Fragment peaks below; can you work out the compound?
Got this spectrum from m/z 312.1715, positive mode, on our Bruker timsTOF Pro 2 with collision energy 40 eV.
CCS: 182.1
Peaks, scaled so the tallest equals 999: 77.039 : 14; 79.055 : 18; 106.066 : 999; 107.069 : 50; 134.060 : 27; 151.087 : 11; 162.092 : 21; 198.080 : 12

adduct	[M+H]+
formula	C18H21N3O2
smiles	CCNC(=O)c1ccc(CNC(=O)c2[nH]ccc2C2CC2)cc1
